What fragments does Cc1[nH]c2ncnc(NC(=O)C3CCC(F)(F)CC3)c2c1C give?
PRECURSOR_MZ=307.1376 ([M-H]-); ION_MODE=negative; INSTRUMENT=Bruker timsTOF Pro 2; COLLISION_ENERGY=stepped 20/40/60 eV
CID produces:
119.050 3
119.062 13
134.072 27 C7H8N3-
161.083 100 C8H9N4-
307.138 66 C15H17F2N4O-
CCS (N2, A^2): 171.5
